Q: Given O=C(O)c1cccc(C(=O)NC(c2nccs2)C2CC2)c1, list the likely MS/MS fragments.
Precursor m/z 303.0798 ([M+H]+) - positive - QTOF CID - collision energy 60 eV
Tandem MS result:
123.014 ... 1000
136.022 ... 460
98.006 ... 243
138.038 ... 210
99.014 ... 118
105.058 ... 78
121.029 ... 75
78.034 ... 61
125.009 ... 56
80.050 ... 40
94.065 ... 39
65.038 ... 35
CCS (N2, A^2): 170.8
